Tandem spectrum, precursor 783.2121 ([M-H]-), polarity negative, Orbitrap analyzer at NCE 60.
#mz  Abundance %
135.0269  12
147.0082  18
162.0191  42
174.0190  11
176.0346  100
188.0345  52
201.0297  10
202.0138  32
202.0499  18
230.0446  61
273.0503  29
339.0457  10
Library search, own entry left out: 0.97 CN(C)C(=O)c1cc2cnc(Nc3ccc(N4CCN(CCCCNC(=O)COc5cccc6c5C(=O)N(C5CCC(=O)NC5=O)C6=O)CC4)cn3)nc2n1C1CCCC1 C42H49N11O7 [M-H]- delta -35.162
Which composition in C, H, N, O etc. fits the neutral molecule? C38H37ClN8O7S
Structure, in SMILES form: Cc1sc2c(c1C)C(c1ccc(Cl)cc1)=NC(CC(=O)NCCCCNC(=O)COc1cccc3c1C(=O)N(C1CCC(=O)NC1=O)C3=O)c1nnc(C)n1-2
Identity: dBET1
